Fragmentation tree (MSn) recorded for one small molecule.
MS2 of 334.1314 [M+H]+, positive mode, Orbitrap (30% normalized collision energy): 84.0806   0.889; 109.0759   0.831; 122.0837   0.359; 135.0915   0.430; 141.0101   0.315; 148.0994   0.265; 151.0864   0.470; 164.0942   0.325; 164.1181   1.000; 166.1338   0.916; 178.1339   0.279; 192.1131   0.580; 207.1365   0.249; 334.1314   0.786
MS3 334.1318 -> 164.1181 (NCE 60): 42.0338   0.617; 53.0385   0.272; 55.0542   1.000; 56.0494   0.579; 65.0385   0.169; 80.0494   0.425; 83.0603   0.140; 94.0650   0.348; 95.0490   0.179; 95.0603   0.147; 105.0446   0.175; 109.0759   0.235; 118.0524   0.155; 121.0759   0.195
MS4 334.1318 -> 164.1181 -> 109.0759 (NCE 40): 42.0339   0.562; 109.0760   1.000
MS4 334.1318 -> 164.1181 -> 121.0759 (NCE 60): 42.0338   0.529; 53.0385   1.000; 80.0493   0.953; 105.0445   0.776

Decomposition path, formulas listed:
C17H21ClN3O2+ -(C8H7ClO2)-> C9H14N3+ -(C3H5N)-> C6H9N2+
C17H21ClN3O2+ -(C8H7ClO2)-> C9H14N3+ -(C2H5N)-> C7H9N2+
Q: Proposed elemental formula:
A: C17H20ClN3O2
Q: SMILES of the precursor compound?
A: Cn1cc(C2CCN(C(=O)COc3ccccc3Cl)CC2)cn1
